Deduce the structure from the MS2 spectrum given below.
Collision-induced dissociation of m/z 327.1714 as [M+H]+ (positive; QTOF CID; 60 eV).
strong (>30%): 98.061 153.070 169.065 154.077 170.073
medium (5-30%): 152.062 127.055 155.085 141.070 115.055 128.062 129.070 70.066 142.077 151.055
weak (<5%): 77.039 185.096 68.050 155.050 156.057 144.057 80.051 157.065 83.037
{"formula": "C19H22N2O3", "name": "(2S)-N-[2-(2-methoxynaphthalen-1-yl)ethyl]-1-methyl-5-oxopyrrolidine-2-carboxamide", "smiles": "c1cccc2ccc(OC)c(CCNC(=O)C3CCC(=O)N3C)c12"}
